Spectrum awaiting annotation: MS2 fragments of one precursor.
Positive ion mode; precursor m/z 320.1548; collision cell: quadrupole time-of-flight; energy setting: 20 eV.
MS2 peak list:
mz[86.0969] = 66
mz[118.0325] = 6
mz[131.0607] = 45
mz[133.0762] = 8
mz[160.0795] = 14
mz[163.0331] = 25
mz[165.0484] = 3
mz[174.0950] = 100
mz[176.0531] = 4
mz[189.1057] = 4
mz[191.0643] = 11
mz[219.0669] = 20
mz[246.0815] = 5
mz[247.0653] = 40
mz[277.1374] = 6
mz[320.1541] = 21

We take [M+H]+, so the intact neutral weighs 320.1548 - 1.0073 = 319.1475 Da.
31 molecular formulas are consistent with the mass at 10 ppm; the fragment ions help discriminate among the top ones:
C12H22FN5O2S -0.9 ppm, 58%
C13H26N3O2PS -2.5 ppm, 58%
C15H21N5OS +2.6 ppm, 94%
C14H26ClN3OS -3.1 ppm, 55%
Fragment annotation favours C15H21N5OS, with a +2.6 ppm error and RDBE of 8.
Identify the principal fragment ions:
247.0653 C11H11N4OS+, loss of C4H11N
174.0950 C8H16NOS+, loss of C7H6N4
160.0795 C7H14NOS+, loss of C8H8N4
118.0325 C4H8NOS+, loss of C11H14N4
86.0969 C5H12N+, loss of C10H10N4OS
This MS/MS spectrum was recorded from CC(C)CNC(=O)C(C)SCc1nnnn1-c1ccccc1, which has the formula C15H21N5OS.
